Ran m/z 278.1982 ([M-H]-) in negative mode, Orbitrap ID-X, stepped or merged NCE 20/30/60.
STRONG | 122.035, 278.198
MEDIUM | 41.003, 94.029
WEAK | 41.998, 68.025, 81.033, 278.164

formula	C14H25N5O
diagnostic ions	41.998 = cyanate
groups	amide; tertiary amine; piperazine
smiles	O=C(CCc1cn[nH]n1)N1CCN(C)CC1CC(C)C
